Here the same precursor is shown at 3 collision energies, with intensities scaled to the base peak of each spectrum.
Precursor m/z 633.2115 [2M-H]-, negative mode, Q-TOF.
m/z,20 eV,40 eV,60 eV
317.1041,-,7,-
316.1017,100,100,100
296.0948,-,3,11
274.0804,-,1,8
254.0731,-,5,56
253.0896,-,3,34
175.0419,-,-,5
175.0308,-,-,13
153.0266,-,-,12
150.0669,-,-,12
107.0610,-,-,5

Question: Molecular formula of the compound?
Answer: C15H13F2N5O
Question: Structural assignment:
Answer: N#Cc1cc(F)c(N2CCC(c3cc(O)nc(N)n3)C2)c(F)c1
